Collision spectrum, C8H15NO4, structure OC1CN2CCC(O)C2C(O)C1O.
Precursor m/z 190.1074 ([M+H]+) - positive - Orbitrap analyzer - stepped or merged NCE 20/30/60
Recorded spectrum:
**high** 172.0970 [C8H14NO3+]; 190.1075 [C8H16NO4+]
**mid** 44.0494 [C2H6N+]; 56.0494 [C3H6N+]; 58.0650 [C3H8N+]; 68.0493 [C4H6N+]; 69.0333 [C4H5O+]; 70.0650 [C4H8N+]; 72.0443 [C3H6NO+]; 80.0493 [C5H6N+]; 84.0806 [C5H10N+]; 86.0599 [C4H8NO+]; 98.0599 [C5H8NO+]; 112.0756 [C6H10NO+]; 136.0757 [C8H10NO+]; 154.0863 [C8H12NO2+]
**low** 82.0649 [C5H8N+]; 100.0755 [C5H10NO+]; 108.0807 [C7H10N+]
